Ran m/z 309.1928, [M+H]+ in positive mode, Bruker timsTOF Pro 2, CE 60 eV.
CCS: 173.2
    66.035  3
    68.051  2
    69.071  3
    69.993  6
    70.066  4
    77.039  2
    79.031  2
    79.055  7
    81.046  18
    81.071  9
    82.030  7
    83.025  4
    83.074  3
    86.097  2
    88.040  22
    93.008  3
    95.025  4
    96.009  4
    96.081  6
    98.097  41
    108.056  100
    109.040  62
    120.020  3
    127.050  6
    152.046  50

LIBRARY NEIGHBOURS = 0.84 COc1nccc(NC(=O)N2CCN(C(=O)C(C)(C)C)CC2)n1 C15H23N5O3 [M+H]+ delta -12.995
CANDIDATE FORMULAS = C12H25FN4O4 (-1.5 ppm), C15H24N4O3 (+2.2 ppm), C13H26F2N4S (+2.9 ppm), C15H32O2S2 (+3.7 ppm), C12H28N4O3S (-8.7 ppm); 14 CHNOPSFCl formulas within 10 ppm
FORMULA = C15H24N4O3
FRAGMENTS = 152.046 C6H6N3O2+, 109.040 C5H5N2O+, 108.056 C5H6N3+
SMILES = COc1nccc(NC(=O)N2CCCC(OCCC)CC2)n1
